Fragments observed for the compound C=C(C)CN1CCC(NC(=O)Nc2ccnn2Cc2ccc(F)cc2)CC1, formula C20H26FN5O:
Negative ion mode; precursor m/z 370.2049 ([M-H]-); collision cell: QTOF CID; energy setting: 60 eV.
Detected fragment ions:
**S (30-100%)** 81.034 [C5H5O-]
**M (5-30%)** 94.042 [C4H4N3-]	95.031 [C6H4F-]	149.052	188.063 [C10H7FN3-]
